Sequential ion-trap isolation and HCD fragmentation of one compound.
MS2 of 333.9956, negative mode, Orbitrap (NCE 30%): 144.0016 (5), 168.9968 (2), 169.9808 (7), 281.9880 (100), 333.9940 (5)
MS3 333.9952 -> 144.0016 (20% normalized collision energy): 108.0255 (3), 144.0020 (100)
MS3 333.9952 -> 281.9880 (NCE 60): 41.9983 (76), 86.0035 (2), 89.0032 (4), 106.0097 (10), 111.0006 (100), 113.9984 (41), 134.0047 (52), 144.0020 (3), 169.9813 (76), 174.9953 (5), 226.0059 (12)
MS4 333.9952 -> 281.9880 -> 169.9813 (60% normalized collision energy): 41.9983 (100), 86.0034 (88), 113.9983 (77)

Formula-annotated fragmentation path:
C15H7Cl2FN3O- -(C9H3ClN2O)-> C6H4ClFN-
adduct	[M-H]-
formula	C15H8Cl2FN3O
class	Phenylhydrazines
smiles	Clc1ccc(C(=O)C(C#N)=NNc2ccc(F)c(Cl)c2)cc1
name	SC99
